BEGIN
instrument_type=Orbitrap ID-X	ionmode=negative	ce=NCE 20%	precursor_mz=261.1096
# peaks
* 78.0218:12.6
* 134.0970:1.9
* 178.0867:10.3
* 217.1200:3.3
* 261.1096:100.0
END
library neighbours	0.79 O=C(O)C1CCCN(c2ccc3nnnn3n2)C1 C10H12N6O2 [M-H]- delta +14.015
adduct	[M-H]-
formula	C11H14N6O2
rdbe	8
smiles	O=C(O)CC1CCCN(c2ccc3nnnn3n2)C1
